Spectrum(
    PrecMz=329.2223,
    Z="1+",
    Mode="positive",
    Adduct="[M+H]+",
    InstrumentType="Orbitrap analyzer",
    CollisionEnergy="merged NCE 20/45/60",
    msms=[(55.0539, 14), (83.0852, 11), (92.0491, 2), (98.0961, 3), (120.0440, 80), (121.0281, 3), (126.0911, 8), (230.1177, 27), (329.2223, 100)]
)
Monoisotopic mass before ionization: 328.2151
PRECURSOR_FORMULA: C20H29N2O2+
Which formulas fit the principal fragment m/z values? 230.1177 C14H16NO2+, 120.0440 C7H6NO+, 55.0539 C4H7+
Label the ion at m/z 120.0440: C7H6NO+
What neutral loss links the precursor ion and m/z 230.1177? C6H13N
Best-fit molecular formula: C20H28N2O2
What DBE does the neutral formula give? 8
Which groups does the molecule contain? amide, benzene ring
2D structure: O=C(Nc1ccc(C(=O)N2CCCCCC2)cc1)C1CCCCC1
